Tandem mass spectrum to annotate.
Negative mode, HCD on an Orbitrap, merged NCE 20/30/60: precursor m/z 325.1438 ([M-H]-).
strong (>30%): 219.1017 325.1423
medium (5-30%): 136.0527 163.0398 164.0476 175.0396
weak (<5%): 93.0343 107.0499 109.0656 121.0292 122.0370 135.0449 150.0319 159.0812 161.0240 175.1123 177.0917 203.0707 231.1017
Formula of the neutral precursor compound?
C20H22O4
SMILES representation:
c1(O)ccc(CCC(=O)c2ccc(O)c(CC=C(C)C)c2O)cc1
